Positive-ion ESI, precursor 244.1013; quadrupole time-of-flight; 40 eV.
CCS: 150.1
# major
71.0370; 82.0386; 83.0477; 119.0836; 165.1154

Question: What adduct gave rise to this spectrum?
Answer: [M+H-CH3OH]+
Question: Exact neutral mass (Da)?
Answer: 275.1191
Question: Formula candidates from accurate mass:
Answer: C11H19FN3O2P (+1.3 ppm), C14H23Cl2N (-1.9 ppm), C8H20F2N3O3P (-2.9 ppm), C12H21NO4S (+4.0 ppm), C15H18ClN3 (+4.8 ppm); 17 CHNOPSFCl formulas within 10 ppm
Question: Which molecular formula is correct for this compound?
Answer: C12H21NO4S
Question: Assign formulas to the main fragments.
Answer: 165.1154 C10H15NO+; 83.0477 C5H7O+; 71.0370 C3H5NO+
Question: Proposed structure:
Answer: COC1CCCC1NC(=O)C1(S(C)(=O)=O)CCC1
